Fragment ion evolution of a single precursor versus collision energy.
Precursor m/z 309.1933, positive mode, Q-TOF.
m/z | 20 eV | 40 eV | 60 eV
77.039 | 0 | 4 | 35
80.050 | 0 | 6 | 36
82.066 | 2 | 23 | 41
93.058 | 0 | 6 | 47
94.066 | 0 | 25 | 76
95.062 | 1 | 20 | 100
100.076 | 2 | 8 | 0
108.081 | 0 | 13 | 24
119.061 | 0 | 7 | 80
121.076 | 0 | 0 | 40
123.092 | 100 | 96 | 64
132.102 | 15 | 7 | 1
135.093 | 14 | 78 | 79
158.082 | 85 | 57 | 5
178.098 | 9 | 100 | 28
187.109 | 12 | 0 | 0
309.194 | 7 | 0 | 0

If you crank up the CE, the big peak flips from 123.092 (C7H11N2+) to 95.062 (C5H7N2+).
{"adduct": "[M+H]+", "fragments": "187.109 C8H15N2O3+; 178.098 C9H12N3O+; 158.082 C7H12NO3+; 135.093 C8H11N2+; 132.102 C6H14NO2+; 123.092 C7H11N2+; 121.076 C7H9N2+; 119.061 C7H7N2+", "formula": "C15H24N4O3", "smiles": "N(Cc1c(C2CC2)cnn1C)C(=O)N1CC(OC)CC1CO"}
